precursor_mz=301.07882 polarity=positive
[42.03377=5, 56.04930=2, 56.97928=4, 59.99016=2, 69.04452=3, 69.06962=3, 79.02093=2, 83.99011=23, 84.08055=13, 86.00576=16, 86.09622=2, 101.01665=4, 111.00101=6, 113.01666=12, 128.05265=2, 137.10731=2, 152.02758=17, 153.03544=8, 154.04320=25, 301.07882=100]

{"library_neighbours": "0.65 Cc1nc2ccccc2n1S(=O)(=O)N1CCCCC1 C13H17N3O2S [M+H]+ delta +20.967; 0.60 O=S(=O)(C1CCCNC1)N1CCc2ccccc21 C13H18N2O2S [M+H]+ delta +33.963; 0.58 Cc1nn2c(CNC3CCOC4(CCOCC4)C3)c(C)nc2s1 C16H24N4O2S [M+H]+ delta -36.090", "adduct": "[M+H]+", "formula": "C11H16N4O2S2", "fragments": "154.04320 C6H8N3S+; 153.03544 C6H7N3S+; 152.02758 C6H6N3S+; 86.00576 C3H4NS+; 84.08055 C5H10N+; 42.03377 C2H4N+", "smiles": "Cc1nn2c(S(=O)(=O)N3CCCCC3)c(C)nc2s1", "name": "1-({2,6-DIMETHYLIMIDAZO[2,1-B][1,3,4]THIADIAZOL-5-YL}SULFONYL)PIPERIDINE", "instrument": "Orbitrap ID-X, MSn scans merged into one pseudo-MS2", "collision_energy": "merged NCE 20/40/45/60"}
